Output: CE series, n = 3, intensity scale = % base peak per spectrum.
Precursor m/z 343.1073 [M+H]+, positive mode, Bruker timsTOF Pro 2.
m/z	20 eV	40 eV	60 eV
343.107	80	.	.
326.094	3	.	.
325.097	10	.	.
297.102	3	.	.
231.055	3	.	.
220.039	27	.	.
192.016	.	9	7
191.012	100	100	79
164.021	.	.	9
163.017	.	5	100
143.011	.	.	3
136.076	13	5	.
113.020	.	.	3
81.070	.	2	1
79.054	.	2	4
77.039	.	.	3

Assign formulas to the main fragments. 325.097 C16H13F4N2O+; 220.039 C9H6F4NO+. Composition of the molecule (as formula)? C16H14F4N2O2. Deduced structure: O=C(NCc1noc2c1CCCC2)c1cc(C(F)(F)F)ccc1F.
